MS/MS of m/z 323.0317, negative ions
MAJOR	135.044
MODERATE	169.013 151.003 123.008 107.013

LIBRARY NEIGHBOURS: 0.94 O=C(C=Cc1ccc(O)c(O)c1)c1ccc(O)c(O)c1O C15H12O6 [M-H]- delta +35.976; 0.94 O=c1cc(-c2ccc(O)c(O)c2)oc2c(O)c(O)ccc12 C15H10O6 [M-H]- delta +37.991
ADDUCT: [M+Cl]-
FORMULA: C15H12O6
CLASS: Phenylpropanoids and polyketides > Flavonoids
NP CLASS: Shikimates and Phenylpropanoids / Flavonoids
SMILES: O=C1CC(c2ccc(O)c(O)c2)Oc2c1ccc(O)c2O
NAME: Isookanin
REPORTED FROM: Acacia papyrocarpa, Acacia melanoxylon, Acacia confusa
INSTRUMENT: Orbitrap ID-X
COLLISION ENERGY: NCE 60%
